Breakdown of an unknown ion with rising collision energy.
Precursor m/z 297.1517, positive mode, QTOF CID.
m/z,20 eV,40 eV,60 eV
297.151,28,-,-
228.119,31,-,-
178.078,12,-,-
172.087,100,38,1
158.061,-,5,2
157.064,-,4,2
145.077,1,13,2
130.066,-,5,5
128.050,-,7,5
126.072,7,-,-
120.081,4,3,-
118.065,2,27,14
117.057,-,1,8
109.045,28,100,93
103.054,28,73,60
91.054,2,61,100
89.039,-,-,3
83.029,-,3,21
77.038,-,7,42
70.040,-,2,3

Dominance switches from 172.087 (C10H10N3+) to 91.054 (C7H7+) across the collision energy range.
Adduct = [M+H]+
Fragments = 228.119 C15H15FN+; 172.087 C10H10N3+; 118.065 C8H8N+; 109.045 C7H6F+; 103.054 C8H7+; 91.054 C7H7+; 77.038 C6H5+
Formula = C17H17FN4
Smiles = Fc1ccccc1CNC(Cn1cncn1)c1ccccc1
